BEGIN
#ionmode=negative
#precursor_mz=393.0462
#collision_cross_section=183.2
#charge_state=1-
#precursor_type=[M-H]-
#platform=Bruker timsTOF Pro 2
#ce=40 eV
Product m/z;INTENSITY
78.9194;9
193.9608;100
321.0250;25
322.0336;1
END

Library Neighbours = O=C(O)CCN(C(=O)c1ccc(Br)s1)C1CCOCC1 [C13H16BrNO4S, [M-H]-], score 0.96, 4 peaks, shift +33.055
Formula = C17H19BrN2O4
Diagnostic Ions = 78.9194 = bromide
Smiles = C(=O)(c1[nH]c2ccccc2c1Br)N(CCC(=O)O)C1CCOCC1
Name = 3-[1-(3-bromo-1H-indol-2-yl)-N-(oxan-4-yl)formamido]propanoic acid
